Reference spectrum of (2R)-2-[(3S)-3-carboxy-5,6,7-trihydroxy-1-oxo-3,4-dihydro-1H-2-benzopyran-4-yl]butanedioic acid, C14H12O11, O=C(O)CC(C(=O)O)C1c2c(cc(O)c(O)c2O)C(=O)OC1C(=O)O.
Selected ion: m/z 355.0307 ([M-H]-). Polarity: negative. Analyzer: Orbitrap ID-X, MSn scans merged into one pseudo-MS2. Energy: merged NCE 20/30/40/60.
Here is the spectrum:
m/z: 355.030 337.020 249.040 205.050 193.014 190.027 187.040 163.040 161.061 159.045 151.040 145.029 137.024 135.045 133.066 121.066
Rel. Int.: 0.11 0.84 0.36 1.00 0.61 0.12 0.16 0.38 0.52 0.13 0.15 0.10 0.12 0.18 0.14 0.10
